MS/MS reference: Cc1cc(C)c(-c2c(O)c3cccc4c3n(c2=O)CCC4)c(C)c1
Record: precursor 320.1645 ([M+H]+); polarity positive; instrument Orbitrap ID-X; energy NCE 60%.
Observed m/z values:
high at m/z 292.1331 [C19H18NO2+],320.1643 [C21H22NO2+].
mid at m/z 119.0849 [C9H11+],132.0438 [C8H6NO+],150.0545,160.0752 [C10H10NO+],172.0752 [C11H10NO+],214.0858,246.1273 [C18H16N+],272.1068 [C19H14NO+],274.1232 [C19H16NO+],275.1306 [C19H17NO+],287.1304 [C20H17NO+],304.1333 [C20H18NO2+].
low at m/z 69.0694,131.0852,221.1191 [C16H15N+],286.1216 [C20H16NO+],288.1378 [C20H18NO+].
